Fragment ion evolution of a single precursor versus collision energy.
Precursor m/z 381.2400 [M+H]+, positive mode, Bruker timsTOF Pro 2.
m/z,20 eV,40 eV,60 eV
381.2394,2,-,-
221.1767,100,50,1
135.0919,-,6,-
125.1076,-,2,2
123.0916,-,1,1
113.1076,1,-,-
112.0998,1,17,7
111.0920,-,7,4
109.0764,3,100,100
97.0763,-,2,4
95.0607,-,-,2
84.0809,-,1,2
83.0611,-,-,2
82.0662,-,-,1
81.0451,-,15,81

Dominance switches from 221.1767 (C12H21N4+) to 109.0764 (C6H9N2+) across the collision energy range.
Q: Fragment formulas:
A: 221.1767 C12H21N4+, 112.0998 C6H12N2+, 109.0764 C6H9N2+, 81.0451 C4H5N2+
Q: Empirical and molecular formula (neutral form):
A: C21H28N6O
Q: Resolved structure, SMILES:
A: CCn1nccc1CN1CCN(C(C)c2nc(-c3ccc(C)cc3)no2)CC1
Q: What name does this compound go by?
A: 1-[(1-ethyl-1H-pyrazol-5-yl)methyl]-4-{1-[3-(4-methylphenyl)-1,2,4-oxadiazol-5-yl]ethyl}piperazine
